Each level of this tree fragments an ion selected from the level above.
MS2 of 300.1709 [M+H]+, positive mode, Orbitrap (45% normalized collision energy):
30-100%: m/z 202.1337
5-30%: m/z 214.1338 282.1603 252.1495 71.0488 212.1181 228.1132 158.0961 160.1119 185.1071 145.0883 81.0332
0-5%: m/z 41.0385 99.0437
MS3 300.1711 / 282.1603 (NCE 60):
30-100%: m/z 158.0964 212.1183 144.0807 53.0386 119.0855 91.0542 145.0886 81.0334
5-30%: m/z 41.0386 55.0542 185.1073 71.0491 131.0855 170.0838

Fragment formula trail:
C17H22N3O2+, minus H2O gives C17H20N3O+
{"formula": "C17H21N3O2", "smiles": "Cc1cc(C)c(-c2cc(NC(=O)C3CCOC3)n[nH]2)cc1C"}
